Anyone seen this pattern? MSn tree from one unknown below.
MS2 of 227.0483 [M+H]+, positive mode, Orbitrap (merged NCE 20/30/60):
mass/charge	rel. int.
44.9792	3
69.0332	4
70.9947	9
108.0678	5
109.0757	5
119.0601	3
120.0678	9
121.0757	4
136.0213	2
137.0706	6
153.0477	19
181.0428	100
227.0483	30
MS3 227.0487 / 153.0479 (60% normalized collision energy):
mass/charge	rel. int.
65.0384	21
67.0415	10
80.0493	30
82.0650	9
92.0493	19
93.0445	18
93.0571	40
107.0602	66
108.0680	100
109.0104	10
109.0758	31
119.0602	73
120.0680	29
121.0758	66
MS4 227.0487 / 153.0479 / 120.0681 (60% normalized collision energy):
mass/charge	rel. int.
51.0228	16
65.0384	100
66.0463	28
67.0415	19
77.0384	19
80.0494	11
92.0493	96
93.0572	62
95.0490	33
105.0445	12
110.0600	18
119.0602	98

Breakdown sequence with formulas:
C9H11N2O3S+, minus C2H2O3 gives C7H9N2S+, minus HS gives C7H8N2+
Formula	C9H10N2O3S
Smiles	O=C(O)Cc1csc(N2CCCC2=O)n1
